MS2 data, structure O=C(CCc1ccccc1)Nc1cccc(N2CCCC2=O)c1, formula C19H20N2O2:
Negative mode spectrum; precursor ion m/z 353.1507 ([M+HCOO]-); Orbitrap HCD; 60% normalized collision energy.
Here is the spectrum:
307.1440 [7%]; 175.0868 [70%]; 131.0495 [3%]; 44.9976 [100%]; 41.9980 [11%]
